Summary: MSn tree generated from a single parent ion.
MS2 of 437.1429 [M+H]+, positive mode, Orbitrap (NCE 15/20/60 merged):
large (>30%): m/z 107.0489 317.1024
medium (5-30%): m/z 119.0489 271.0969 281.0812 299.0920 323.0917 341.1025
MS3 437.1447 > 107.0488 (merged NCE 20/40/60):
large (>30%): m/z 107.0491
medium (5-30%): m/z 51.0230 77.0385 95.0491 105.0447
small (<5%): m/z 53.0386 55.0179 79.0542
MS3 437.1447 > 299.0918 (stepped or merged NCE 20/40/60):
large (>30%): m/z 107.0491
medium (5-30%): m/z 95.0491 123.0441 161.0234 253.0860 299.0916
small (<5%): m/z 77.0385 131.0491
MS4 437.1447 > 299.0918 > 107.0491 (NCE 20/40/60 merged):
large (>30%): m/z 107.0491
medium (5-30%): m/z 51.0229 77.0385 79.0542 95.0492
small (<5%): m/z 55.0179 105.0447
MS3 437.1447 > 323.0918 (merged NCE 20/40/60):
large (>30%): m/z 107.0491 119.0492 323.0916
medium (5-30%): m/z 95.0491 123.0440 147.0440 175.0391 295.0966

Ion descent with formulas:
C21H25O10+ -(C14H18O9)-> C7H7O+
C21H25O10+ -(C4H10O5)-> C17H15O5+ -(C10H8O4)-> C7H7O+
C21H25O10+ -(C2H10O5)-> C19H15O5+
Formula: C21H24O10
Np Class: Shikimates and Phenylpropanoids / Flavonoids
Smiles: O=C(c1ccc(O)c(C2OC(CO)C(O)C(O)C2O)c1O)C(O)Cc1ccc(O)cc1
Name: Coatlin A
Reported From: Pterocarpus marsupium, Crotalaria trichotoma
